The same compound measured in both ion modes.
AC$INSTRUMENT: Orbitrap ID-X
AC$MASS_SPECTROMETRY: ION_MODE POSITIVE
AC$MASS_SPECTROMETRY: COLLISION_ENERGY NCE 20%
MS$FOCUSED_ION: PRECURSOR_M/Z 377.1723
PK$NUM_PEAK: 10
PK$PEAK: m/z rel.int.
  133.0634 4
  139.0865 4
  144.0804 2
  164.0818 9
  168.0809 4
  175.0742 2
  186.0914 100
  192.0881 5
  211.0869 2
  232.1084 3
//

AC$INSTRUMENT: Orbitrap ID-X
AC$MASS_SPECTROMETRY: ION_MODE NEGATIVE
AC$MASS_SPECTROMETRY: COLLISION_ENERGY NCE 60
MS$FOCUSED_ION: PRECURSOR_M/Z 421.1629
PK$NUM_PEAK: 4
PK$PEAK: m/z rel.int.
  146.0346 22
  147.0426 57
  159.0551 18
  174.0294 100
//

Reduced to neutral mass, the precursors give 376.1650 from 377.1723 as [M+H]+, 376.1647 from 421.1629 as [M+HCOO]-.
What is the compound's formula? C20H20N6O2
Determine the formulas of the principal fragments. from the [M+HCOO]- precursor, 159.0551 C7H5N5-
Structure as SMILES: c12ccccc1c(CCCC(=O)Nc1ccc(OC)c(-n3cnnn3)c1)c[nH]2
